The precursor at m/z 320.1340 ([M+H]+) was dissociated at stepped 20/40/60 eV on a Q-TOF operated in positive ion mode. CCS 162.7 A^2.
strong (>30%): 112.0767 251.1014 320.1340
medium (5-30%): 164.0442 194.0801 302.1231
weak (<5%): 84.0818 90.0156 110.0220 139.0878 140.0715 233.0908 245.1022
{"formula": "C12H16F3N5O2", "smiles": "CN1CCC(C)(C(=O)NCC(n2cncn2)C(F)(F)F)C1=O"}
